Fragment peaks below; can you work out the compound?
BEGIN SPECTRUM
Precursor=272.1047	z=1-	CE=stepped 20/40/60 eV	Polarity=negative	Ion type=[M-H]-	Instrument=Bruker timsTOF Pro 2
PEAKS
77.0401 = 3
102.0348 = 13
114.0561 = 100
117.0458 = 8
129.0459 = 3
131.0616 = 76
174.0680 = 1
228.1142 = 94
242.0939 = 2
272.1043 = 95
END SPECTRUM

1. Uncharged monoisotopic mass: 273.1113
2. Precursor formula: C14H14N3O3-
3. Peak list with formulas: 228.1142 C13H14N3O-; 131.0616 C8H7N2-; 129.0459 C8H5N2-; 117.0458 C7H5N2-; 114.0561 C5H8NO2-; 102.0348 C7H4N-
4. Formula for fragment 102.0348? C7H4N-
5. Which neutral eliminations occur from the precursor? CO2 (carbon dioxide) to 228.1142
6. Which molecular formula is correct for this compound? C14H15N3O3
7. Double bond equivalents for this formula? 9
8. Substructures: carboxylic acid; amide; benzene ring; pyrrolidine; pyrazole
9. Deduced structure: O=C(O)C1CCN(C(=O)Cn2ncc3ccccc32)C1
